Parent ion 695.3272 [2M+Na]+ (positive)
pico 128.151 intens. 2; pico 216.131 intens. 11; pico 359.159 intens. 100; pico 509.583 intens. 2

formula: C18H20N6O
instrument: Bruker timsTOF Pro 2
collision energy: 60 eV
ccs: 265.3
